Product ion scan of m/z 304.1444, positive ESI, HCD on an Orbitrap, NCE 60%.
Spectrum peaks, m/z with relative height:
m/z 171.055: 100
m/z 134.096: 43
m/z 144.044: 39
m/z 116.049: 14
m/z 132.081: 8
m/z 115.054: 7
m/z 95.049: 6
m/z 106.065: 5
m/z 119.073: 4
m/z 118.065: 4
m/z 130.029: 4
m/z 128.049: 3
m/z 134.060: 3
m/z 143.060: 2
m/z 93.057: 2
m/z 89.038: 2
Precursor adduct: [M+H]+. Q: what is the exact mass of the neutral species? 303.1372. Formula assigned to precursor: C19H18N3O+. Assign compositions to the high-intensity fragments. 171.055 C10H7N2O+; 144.044 C9H6NO+; 134.096 C9H12N+; 132.081 C9H10N+; 119.073 C8H9N+; 116.049 C8H6N+; 115.054 C9H7+; 106.065 C7H8N+. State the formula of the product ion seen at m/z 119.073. C8H9N+. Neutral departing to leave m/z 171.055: C9H11N. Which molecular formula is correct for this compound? C19H17N3O. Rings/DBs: 13. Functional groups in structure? amide; benzene ring; pyrazole. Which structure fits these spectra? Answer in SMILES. CC1CN(C(=O)c2cn[nH]c2-c2ccccc2)c2ccccc21.
